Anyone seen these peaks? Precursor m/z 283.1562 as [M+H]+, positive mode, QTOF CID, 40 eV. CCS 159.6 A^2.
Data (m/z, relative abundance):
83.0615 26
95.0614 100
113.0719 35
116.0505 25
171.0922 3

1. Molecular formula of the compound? C16H18N4O
2. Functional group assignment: secondary amine, nitrile, benzene ring, pyrazole
3. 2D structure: Cn1nccc1C1OCCC1NCc1cccc(C#N)c1
4. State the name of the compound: 3-({[(2S,3S)-2-(1-methyl-1H-pyrazol-5-yl)oxolan-3-yl]amino}methyl)benzonitrile
